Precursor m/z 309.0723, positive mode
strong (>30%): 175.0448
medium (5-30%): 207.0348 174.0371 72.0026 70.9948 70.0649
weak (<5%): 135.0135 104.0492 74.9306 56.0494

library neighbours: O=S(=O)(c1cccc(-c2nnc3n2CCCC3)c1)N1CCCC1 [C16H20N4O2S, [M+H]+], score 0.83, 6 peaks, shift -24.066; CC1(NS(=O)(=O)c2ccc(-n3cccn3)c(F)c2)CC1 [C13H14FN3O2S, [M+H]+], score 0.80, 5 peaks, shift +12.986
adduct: [M+H]+
neutral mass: 308.0653
candidate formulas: C14H16N2O2S2 (-1.0 ppm), C9H8F4N6O2 (+1.7 ppm), C9H17ClN6S2 (+1.8 ppm), C10H13FN2O8 (-1.9 ppm), C22H12S (-3.1 ppm); 40 CHNOPSFCl formulas within 5 ppm
formula: C14H16N2O2S2
fragments: 175.0448 C10H9NS+, 174.0371 C10H8NS+, 70.0649 C4H8N+
smiles: Cc1csc(-c2ccc(S(=O)(=O)NC3(C)CC3)cc2)n1
instrument: Orbitrap ID-X
collision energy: 60% (normalized)
